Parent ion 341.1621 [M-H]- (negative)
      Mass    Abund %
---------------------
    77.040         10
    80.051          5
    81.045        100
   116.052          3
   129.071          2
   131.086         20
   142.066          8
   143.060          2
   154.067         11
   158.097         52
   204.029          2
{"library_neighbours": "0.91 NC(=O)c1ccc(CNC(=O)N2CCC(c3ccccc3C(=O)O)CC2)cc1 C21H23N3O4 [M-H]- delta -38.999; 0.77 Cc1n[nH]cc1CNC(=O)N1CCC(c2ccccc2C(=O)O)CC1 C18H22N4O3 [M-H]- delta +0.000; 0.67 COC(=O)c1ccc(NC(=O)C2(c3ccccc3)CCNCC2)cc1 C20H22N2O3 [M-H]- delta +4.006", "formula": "C18H22N4O3", "fragments": "158.097 C11H12N-; 142.066 C10H8N-; 131.086 C10H11-; 81.045 C4H5N2-; 80.051 C5H6N-; 77.040 C6H5-", "groups": "carboxylic acid; urea; benzene ring; piperidine; pyrazole", "smiles": "N1(C(=O)NCc2cnn(C)c2)CCC(c2ccccc2C(=O)O)CC1", "instrument": "Bruker timsTOF Pro 2", "collision_energy": "60 eV", "ccs": "178.9"}
